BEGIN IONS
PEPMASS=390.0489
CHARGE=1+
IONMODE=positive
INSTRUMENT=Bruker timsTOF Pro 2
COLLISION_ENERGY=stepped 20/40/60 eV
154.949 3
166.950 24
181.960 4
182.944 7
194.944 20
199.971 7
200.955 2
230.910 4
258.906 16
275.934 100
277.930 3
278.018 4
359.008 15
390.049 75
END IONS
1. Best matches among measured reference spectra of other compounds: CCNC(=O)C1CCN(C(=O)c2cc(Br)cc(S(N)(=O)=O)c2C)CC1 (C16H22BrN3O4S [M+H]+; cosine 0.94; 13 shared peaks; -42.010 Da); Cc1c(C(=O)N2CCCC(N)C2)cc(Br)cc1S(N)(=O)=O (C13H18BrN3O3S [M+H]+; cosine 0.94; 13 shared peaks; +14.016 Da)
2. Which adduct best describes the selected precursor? [M+H]+
3. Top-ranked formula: C14H20BrN3O3S
4. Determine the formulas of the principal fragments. 359.008 C13H16BrN2O3S+; 275.934 C8H7BrNO3S+; 258.906 C8H4BrO3S+; 194.944 C8H4BrO+; 166.950 C7H4Br+
5. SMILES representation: CNC1CCN(C(=O)c2cc(Br)cc(S(N)(=O)=O)c2C)CC1
